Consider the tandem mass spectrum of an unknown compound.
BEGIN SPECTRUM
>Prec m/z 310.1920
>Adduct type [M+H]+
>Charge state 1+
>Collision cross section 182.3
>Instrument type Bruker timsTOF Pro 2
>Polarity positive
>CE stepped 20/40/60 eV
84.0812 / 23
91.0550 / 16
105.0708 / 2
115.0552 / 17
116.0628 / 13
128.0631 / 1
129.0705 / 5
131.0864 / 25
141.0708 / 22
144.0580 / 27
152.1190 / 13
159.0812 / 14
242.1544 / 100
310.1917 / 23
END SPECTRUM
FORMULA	C19H23N3O
SMILES	Cc1cccc(C2CC2C(=O)N2CCCC2Cn2cccn2)c1
